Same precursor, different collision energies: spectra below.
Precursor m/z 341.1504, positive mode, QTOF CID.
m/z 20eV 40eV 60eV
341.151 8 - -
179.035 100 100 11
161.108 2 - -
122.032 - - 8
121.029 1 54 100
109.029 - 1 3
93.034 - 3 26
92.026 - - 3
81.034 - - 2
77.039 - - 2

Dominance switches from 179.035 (C9H7O4+) to 121.029 (C7H5O2+) across the collision energy range.
Which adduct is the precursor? [M+H]+. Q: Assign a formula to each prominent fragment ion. 179.035 C9H7O4+, 121.029 C7H5O2+, 93.034 C6H5O+. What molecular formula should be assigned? C19H20N2O4. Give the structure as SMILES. CN1CCCN(C(=O)c2ccc(OCC(=O)O)cc2)c2ccccc21.
